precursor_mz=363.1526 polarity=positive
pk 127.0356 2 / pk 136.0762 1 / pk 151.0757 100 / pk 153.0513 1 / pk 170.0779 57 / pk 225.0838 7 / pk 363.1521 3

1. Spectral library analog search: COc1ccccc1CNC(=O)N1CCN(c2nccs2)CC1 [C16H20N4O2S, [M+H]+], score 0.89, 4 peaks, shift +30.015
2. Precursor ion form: [M+H]+
3. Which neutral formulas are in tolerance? C21H24ClFO2 (+1.2 ppm), C19H20F2N2O3 (+3.1 ppm), C10H25F2N6O2PS (-3.4 ppm), C17H20ClFN6 (+8.6 ppm); 92 CHNOPSFCl formulas within 10 ppm
4. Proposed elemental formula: C19H20F2N2O3
5. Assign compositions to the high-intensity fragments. 225.0838 C11H11F2N2O+, 170.0779 C9H10F2N+, 151.0757 C9H11O2+
6. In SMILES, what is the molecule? COc1ccc(CNC(=O)NC2CC2c2c(F)cccc2F)cc1OC
7. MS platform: Bruker timsTOF Pro 2
8. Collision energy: 20 eV
9. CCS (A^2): 186.0
